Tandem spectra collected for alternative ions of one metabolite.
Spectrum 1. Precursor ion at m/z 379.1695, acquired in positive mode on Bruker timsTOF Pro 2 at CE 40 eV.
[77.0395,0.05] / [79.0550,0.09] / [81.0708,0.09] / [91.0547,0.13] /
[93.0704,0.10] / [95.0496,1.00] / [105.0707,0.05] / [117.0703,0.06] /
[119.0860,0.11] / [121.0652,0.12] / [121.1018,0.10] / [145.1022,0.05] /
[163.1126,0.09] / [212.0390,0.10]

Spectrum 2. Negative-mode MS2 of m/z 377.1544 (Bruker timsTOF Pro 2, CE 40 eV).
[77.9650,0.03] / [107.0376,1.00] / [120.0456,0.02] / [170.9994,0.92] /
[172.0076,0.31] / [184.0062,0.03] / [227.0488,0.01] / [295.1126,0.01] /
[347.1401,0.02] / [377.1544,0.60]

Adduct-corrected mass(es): 378.1622 from 379.1695 as [M+H]+, 378.1617 from 377.1544 as [M-H]-.
MolecularFormula: C19H26N2O4S
Peak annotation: from the [M-H]- precursor, 172.0076 C6H6NO3S-, 170.9994 C6H5NO3S-, 107.0376 C6H5NO-, 77.9650 NO2S-
What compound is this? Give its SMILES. Cc1ccc(C2CCCCCN2CCOc2ccc(S(N)(=O)=O)cc2)o1
Which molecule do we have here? 4-{2-[2-(5-methylfuran-2-yl)azepan-1-yl]ethoxy}benzene-1-sulfonamide
